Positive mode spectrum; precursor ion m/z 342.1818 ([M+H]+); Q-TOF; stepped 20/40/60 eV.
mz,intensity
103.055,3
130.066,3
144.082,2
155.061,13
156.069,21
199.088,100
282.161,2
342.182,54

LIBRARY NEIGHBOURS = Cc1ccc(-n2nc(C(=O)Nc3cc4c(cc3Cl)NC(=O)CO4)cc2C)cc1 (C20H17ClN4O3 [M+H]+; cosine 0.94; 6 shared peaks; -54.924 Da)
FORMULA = C19H23N3O3
FRAGMENTS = 199.088 C12H11N2O+; 156.069 C10H8N2+; 155.061 C10H7N2+
SMILES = COC(=O)C1(C)CCN(C(=O)c2cc(C)n(-c3ccc(C)cc3)n2)C1
NAME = methyl 3-methyl-1-[5-methyl-1-(4-methylphenyl)-1H-pyrazole-3-carbonyl]pyrrolidine-3-carboxylate
